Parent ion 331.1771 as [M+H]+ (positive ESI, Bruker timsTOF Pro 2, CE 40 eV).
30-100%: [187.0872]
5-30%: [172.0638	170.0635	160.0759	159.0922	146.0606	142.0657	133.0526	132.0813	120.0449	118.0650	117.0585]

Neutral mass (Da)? 330.1692
Formula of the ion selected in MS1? C17H23N4O3+
What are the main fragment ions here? 187.0872 C11H11N2O+, 159.0922 C10H11N2+, 120.0449 C7H6NO+
Peak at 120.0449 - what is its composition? C7H6NO+
Mass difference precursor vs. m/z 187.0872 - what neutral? C6H12N2O2
Which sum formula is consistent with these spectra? C17H22N4O3
Calculate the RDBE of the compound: 9
Present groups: amide, methoxy, tertiary amine, benzene ring, pyrrolidine, pyrazole
Give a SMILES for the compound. COc1ccccc1-n1nccc1CN1CC(OC)CC1C(N)=O
